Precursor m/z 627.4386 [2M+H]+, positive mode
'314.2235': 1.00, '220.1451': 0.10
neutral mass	313.2154
formula	C19H27N3O
fragments	314.2235 C19H28N3O+; 220.1451 C12H18N3O+
rdbe	8
smiles	O=C(NC1CCCC12CC2)N1CCC(Cc2cccnc2)CC1
instrument	Bruker timsTOF Pro 2
collision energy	20 eV
ccs	254.4
